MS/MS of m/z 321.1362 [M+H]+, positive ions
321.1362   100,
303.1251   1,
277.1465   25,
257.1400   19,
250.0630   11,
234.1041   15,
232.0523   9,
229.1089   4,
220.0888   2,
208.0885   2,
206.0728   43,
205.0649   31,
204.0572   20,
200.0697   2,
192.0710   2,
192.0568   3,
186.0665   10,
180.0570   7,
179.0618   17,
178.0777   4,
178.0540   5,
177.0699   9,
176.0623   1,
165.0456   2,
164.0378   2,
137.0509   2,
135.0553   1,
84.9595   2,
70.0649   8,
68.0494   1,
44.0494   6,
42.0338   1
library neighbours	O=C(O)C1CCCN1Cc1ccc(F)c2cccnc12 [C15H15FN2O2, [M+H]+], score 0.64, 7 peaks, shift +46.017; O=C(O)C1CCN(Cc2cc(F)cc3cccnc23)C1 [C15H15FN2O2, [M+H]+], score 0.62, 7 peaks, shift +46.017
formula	C15H17FN4O3
fragments	277.1465 C14H18FN4O+; 206.0728 C10H9FN3O+; 204.0572 C10H7FN3O+
rdbe	9
class	Naphthyridines
smiles	CCn1cc(C(=O)O)c(=O)c2cc(F)c(N3CCNCC3)nc21
name	enoxacin
instrument	Orbitrap ID-X
collision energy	NCE 15/20/30/60 merged
